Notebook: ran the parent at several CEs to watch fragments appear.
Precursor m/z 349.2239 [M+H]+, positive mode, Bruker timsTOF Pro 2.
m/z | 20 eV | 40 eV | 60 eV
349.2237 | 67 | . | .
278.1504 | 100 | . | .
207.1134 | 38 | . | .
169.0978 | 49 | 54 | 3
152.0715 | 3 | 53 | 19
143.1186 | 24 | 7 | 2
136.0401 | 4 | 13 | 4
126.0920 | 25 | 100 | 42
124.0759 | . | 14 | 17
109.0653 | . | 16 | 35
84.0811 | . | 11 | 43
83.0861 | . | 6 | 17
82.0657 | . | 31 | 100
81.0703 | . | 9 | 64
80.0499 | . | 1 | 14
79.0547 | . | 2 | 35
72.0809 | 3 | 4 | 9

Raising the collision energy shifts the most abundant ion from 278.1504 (C14H20N3O3+) to 82.0657 (C5H8N+).
fragments: 278.1504 C14H20N3O3+; 207.1134 C11H15N2O2+; 169.0978 C8H13N2O2+; 152.0715 C8H10NO2+; 143.1186 C7H15N2O+; 136.0401 C7H6NO2+; 126.0920 C7H12NO+; 124.0759 C7H10NO+
formula: C18H28N4O3
smiles: NC(=O)CC1CCN(C(=O)NCC(c2ccco2)N2CCCC2)CC1
